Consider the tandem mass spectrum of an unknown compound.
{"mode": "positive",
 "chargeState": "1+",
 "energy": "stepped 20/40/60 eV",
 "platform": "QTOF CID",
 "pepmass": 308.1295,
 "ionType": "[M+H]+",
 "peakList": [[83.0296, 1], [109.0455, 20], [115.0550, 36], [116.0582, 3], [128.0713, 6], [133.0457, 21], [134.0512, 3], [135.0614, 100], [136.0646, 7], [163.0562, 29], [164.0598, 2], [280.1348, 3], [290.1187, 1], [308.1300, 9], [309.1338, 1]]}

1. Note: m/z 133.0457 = C9H6F+
2. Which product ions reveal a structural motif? 109.0455 = fluorobenzyl
3. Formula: C16H18FNO4
4. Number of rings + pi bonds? 8
5. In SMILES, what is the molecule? O=C(O)CC1CN(C(=O)C2(c3cccc(F)c3)CC2)CCO1
